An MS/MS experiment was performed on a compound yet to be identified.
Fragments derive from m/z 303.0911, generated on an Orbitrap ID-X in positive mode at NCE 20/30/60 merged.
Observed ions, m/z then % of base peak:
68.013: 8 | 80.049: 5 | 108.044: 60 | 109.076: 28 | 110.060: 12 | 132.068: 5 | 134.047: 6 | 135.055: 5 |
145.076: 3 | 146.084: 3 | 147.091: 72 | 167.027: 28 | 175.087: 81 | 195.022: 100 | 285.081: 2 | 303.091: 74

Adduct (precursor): [M+H]+
Write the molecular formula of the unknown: C14H14N4O2S
What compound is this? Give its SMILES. Cc1ccnc(NC(=O)CC2CSc3nccc(=O)n32)c1
